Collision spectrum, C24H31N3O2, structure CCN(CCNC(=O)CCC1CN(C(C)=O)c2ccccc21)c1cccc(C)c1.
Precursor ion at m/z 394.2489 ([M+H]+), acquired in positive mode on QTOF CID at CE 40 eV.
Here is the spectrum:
- 88.0756 [86] [C4H10NO+]
- 130.0655 [1000] [C9H8N+]
- 132.0809 [109] [C9H10N+]
- 156.0811 [71] [C11H10N+]
- 172.0765 [301] [C11H10NO+]
- 173.1078 [61] [C11H13N2+]
- 217.1342 [164] [C13H17N2O+]
- 259.1445 [573] [C15H19N2O2+]
